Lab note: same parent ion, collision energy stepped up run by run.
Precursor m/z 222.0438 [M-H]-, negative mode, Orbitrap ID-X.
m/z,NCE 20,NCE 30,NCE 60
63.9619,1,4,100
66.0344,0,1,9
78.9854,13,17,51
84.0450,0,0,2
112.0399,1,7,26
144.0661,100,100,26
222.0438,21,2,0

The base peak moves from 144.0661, C6H10NO3-, at the lowest energy to 63.9619, O2S-, at the highest.
1. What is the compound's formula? C7H13NO5S
2. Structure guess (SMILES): COC1CC(C(=O)O)N(S(C)(=O)=O)C1
3. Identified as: rac-(2r,4s)-1-methanesulfonyl-4-methoxypyrrolidine-2-carboxylic acid
